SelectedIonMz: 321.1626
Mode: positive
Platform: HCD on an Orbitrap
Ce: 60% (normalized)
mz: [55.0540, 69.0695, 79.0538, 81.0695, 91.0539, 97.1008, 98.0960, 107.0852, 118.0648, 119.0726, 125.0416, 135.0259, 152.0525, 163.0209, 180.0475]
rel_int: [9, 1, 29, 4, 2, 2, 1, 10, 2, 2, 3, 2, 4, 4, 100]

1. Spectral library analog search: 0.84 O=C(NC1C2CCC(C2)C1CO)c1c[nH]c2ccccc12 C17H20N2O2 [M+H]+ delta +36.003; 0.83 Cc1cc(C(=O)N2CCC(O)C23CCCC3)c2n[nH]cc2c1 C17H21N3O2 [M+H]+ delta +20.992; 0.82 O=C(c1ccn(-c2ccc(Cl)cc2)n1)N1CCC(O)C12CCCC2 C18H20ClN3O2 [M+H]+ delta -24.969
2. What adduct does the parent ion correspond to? [M+H]+
3. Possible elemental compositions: C16H26ClFO3 (-0.4 ppm), C17H24N2O2S (-1.6 ppm), C25H20 (-3.7 ppm), C9H23ClF2N6O2 (+4.4 ppm); 16 CHNOPSFCl formulas within 5 ppm
4. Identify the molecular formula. C17H24N2O2S
5. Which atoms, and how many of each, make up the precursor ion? C17H25N2O2S+
6. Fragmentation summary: 180.0475 C9H10NOS+, 152.0525 C8H10NS+, 107.0852 C8H11+, 79.0538 C6H7+, 55.0540 C4H7+
7. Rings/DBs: 7
8. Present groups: amide; thiophene
9. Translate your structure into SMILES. NC(=O)c1c(NC(=O)CCC2CCCC2)sc2c1CCCC2
